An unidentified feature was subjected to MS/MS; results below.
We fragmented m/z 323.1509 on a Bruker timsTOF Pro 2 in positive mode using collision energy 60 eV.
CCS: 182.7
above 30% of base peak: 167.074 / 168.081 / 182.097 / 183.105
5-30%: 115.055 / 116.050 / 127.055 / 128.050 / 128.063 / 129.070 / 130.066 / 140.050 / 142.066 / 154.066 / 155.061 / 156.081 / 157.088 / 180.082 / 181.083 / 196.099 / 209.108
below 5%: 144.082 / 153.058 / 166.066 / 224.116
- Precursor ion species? [M+H]+
- MolecularFormula: C18H18N4O2
- Proposed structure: CNC(=O)Cc1noc(-c2cc(C3CC3)nc3ccc(C)cc23)n1
